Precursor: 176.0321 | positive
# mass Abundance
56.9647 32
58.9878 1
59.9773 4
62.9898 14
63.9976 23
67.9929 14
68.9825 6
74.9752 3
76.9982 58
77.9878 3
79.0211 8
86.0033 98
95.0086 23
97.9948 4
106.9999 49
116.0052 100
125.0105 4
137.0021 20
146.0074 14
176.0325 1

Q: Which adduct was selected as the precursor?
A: [M+Na]+
Q: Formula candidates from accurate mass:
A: C7H7NO3 (+1.9 ppm), C5H9F2NS (+3.3 ppm)
Q: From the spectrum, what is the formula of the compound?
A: C7H7NO3
Q: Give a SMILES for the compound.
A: c1(C(=O)OC)ccc(O)cn1
Q: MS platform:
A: Orbitrap ID-X, MSn scans merged into one pseudo-MS2
Q: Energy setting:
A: stepped or merged NCE 15/20/40/60
